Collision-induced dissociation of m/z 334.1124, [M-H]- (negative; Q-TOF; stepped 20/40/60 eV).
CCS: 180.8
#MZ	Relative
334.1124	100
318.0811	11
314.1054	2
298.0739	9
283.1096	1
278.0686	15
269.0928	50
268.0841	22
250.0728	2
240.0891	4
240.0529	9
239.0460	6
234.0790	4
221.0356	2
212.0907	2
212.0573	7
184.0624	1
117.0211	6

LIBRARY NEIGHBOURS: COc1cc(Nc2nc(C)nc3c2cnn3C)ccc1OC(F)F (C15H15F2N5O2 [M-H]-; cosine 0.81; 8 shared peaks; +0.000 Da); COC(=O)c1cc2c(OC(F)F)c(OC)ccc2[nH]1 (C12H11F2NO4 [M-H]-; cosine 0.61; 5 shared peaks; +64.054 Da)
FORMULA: C15H15F2N5O2
FRAGMENTS: 318.0811 C14H10F2N5O2-; 298.0739 C14H9FN5O2-; 278.0686 C14H8N5O2-; 269.0928 C13H11N5O2-; 268.0841 C13H10N5O2-; 240.0891 C12H10N5O-; 234.0790 C13H8N5-; 117.0211 C5HN4-
SMILES: CCn1cnc2c(Nc3ccc(OC(F)F)c(OC)c3)ncnc21
